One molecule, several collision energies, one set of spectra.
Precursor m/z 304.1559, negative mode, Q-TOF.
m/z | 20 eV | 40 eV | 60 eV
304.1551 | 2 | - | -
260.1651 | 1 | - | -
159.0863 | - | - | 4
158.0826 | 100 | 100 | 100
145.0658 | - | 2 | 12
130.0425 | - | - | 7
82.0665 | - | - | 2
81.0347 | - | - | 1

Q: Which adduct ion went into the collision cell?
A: [M-H]-
Q: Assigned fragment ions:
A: 158.0826 C7H12NO3-, 145.0658 C10H9O-
Q: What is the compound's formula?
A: C17H23NO4
Q: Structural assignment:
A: Cc1ccc(C)c(CC(=O)N(CC(=O)O)C2CCOCC2)c1
Q: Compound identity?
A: 2-[2-(2,5-dimethylphenyl)-N-(oxan-4-yl)acetamido]acetic acid
